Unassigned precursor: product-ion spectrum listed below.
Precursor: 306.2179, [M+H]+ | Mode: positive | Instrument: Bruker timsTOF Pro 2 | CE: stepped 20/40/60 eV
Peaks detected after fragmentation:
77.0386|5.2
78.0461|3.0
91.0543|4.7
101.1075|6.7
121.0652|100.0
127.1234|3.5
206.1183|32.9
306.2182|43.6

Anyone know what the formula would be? C17H27N3O2
Proposed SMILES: COc1ccc(CCC(=O)NCCN2CCN(C)CC2)cc1
